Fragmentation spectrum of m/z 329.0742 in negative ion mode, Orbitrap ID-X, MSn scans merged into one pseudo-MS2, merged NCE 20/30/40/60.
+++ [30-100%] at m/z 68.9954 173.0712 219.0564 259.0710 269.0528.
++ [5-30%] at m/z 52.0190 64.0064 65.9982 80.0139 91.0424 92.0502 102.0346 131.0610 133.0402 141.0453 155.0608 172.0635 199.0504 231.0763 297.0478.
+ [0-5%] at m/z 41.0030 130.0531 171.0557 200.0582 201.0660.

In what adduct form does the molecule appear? [M-H]-
Monoisotopic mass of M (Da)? 330.0827
Formulas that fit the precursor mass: C14H17Cl2FN4 (+0.1 ppm), C10H17F6O3P (-1.4 ppm), C11H17ClF6O2 (-2.0 ppm), C14H13F3N2O4 (-3.8 ppm), C9H19N2O9P (-4.1 ppm); 43 CHNOPSFCl formulas within 5 ppm
Write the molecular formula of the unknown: C14H13F3N2O4
Identify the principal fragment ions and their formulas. 297.0478 C13H8F3N2O3-; 269.0528 C12H8F3N2O2-; 199.0504 C11H7N2O2-; 173.0712 C10H9N2O-; 172.0635 C10H8N2O-; 141.0453 C9H5N2-; 80.0139 C4H2NO-; 68.9954 CF3-
Can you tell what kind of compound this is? Organoheterocyclic compounds > Azoles > Pyrazoles
Best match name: methyl 3,3,3-trifluoro-2-hydroxy-2-(5-methyl-3-oxo-2-phenyl-2,3-dihydro-1H-pyrazol-4-yl)propanoate
Inferred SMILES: c1cccc(-n2[nH]c(C)c(C(O)(C(=O)OC)C(F)(F)F)c2=O)c1
